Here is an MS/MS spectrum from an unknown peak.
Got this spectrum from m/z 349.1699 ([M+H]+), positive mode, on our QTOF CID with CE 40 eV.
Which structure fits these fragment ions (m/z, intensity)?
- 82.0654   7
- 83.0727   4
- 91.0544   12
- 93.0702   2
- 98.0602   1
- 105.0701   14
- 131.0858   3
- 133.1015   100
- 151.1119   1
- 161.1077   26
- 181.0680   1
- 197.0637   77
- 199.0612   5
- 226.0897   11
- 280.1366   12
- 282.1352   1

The [M+H]+ assignment implies a neutral mass of 349.1699 - 1.0073 = 348.1626 Da.
Taking C17H24N4O2S from the 58 candidates at 10 ppm (+1.8 ppm error, RDBE 8).
Major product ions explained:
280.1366 C15H22NO2S+, loss of C2H3N3
226.0897 C11H16NO2S+, loss of C6H9N3
197.0637 C10H13O2S+, loss of C7H12N4
133.1015 C10H13+, loss of C7H12N4O2S
83.0727 C5H9N+, loss of C12H16N3O2S
82.0654 C5H8N+, loss of C12H17N3O2S
Structural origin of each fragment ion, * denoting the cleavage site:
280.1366 *C1CCCN(S(=O)(=O)c2ccc(C(C)(C)C)cc2)C1
197.0637 *S(=O)(=O)c1ccc(C(C)(C)C)cc1
133.1015 *c1ccc(C(C)(C)C)cc1
83.0727 *C1CCCN(*)C1
These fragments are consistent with 1-(4-tert-butylbenzenesulfonyl)-3-(1H-1,2,4-triazol-1-yl)piperidine, C17H24N4O2S (CC(C)(C)c1ccc(S(=O)(=O)N2CCCC(n3cncn3)C2)cc1).
